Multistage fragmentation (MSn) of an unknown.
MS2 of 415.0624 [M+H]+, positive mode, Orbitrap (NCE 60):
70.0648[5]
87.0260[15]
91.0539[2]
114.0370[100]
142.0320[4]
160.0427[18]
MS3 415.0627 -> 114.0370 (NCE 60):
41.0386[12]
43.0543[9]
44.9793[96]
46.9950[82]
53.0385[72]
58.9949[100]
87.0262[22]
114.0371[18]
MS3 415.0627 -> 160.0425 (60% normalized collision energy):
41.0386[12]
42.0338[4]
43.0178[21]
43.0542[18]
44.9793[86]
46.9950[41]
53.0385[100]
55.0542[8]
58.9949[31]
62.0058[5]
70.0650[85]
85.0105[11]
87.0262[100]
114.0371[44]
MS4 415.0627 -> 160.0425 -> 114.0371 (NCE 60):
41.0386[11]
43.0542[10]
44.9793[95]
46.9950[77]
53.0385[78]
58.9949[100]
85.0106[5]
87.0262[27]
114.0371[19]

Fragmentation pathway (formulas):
C16H19N2O7S2+ -(C11H11NO7S)-> C5H8NS+
C16H19N2O7S2+ -(C10H9NO5S)-> C6H10NO2S+ -(CH2O2)-> C5H8NS+
Formula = C16H18N2O7S2
Class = Amino acids, peptides, and analogues
Smiles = CC1(C)SC2C(NC(=O)C(c3ccccc3)S(=O)(=O)O)C(=O)N2C1C(=O)O
Name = Sulbenicillin
